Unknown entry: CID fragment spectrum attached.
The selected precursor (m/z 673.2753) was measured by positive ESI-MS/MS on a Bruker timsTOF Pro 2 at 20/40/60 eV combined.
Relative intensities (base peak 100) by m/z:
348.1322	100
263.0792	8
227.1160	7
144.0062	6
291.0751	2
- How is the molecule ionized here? [2M+Na]+
- MONOISOTOPIC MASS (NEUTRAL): 325.1426
- Which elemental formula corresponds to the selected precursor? C36H38N6NaO6+
- Fragment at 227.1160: C12H16N2NaO+
- Elemental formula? C18H19N3O3
- What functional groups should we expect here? amide; benzene ring; pyridine
- Proposed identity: N-cyclopropyl-2-[(2-hydroxypyridin-3-yl)formamido]-3-phenylpropanamide
- Inferred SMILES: O=C(NC(Cc1ccccc1)C(=O)NC1CC1)c1cccnc1O
